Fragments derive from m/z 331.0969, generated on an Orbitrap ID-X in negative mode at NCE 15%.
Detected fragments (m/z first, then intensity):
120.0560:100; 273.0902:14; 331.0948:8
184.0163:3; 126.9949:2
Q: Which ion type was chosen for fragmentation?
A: [M-H]-
Q: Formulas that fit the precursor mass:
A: C16H17ClN4O2 (+0.5 ppm), C12H26FO3PS2 (-1.0 ppm), C13H21Cl2F3N2 (+2.4 ppm), C12H15F3N6S (+3.2 ppm), C14H21FN2O2S2 (+4.0 ppm); 40 CHNOPSFCl formulas within 5 ppm
Q: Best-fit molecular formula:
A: C16H17ClN4O2
Q: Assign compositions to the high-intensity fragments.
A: 273.0902 C14H14ClN4-
Q: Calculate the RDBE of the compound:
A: 10
Q: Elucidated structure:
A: c1cn(CCNC(=O)COc2ccc(Cl)cc2)c2cc(C)nn12
